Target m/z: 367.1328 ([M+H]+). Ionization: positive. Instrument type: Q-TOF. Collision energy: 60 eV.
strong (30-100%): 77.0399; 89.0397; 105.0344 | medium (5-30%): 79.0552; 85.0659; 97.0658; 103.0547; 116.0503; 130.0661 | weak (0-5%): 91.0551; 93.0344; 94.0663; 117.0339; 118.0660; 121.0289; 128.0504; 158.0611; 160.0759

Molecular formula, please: C17H22N2O5S
Annotated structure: COCC1(CNS(=O)(=O)c2nc(C)oc2-c2ccccc2)CCCO1
